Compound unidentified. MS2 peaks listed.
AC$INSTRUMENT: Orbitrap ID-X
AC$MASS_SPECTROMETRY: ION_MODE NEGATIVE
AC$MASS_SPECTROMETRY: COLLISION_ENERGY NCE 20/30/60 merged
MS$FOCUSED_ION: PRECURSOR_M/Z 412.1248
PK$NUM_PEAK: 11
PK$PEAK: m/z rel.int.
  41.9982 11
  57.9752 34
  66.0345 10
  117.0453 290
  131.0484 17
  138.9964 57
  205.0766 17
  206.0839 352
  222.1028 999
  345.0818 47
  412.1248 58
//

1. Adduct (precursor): [M-H]-
2. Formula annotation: C23H19N5OS
3. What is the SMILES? c1cccc(C(NC(=O)Cc2csc(-n3cccc3)n2)c2nc3ccccc3[nH]2)c1
